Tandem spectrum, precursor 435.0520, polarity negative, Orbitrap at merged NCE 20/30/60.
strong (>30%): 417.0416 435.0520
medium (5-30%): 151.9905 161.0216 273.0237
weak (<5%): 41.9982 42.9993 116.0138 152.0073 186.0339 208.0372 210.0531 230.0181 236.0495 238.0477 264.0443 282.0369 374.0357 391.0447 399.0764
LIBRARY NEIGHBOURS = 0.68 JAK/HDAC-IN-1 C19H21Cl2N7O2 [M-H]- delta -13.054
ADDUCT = [M-H]-
NEUTRAL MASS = 436.0609
FORMULA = C19H13BClF3N2O4
PRECURSOR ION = C19H12BClF3N2O4-
FRAGMENTS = 417.0416 C19H10BClF3N2O3-; 151.9905 C7H3ClNO-
RDBE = 13
SMILES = O=C(Nc1ccc(Cl)cc1B(O)O)c1ccc(Oc2ccc(C(F)(F)F)cc2)nc1
NAME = HSL-IN-1
